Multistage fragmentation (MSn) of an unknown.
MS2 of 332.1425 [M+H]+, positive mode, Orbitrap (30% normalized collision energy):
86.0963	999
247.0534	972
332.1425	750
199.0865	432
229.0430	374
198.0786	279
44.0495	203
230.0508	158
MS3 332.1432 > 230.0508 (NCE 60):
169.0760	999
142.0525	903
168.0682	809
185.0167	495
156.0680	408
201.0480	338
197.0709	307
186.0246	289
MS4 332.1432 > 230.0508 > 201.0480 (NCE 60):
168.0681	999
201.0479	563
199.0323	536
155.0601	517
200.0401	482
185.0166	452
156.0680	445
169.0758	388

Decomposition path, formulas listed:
C17H22N3O2S+ -(C5H12NO)-> C12H10N2OS+ -(CHO)-> C11H9N2S+
{"formula": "C17H21N3O2S", "name": "2-BUTYL-4-(4-METHYLPHENYL)-3,4-DIHYDRO-2H-PYRIDO[2,3-E][1,2,4]THIADIAZINE 1,1-DIOXIDE", "smiles": "CCCCN1CN(c2ccc(C)cc2)c2ncccc2S1(=O)=O"}
